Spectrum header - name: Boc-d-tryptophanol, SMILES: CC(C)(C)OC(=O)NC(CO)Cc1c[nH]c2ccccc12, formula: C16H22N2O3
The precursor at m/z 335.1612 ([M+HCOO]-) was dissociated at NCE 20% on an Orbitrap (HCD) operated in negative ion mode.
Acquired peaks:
41.9980 8 CNO-
44.9977 49
215.0815 65
271.0285 27
287.0234 12
289.1549 100
